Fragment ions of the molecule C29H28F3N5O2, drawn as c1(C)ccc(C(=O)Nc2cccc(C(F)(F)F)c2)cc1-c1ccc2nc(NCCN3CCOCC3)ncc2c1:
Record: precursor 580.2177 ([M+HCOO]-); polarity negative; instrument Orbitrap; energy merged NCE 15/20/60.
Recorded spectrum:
LARGE: 534.2100 | MEDIUM: 160.0381 / 186.0165 / 433.1255
